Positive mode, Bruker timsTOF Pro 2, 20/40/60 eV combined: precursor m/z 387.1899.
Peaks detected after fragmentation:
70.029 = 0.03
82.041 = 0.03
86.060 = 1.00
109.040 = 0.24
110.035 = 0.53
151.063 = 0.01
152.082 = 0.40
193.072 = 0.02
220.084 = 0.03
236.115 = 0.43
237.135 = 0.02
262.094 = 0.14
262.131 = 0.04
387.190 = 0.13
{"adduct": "[M+H]+", "formula": "C17H22N8O3", "smiles": "CC(C)n1ccc(NC(=O)N2CCOCC2c2noc(-c3cnn(C)c3)n2)n1"}
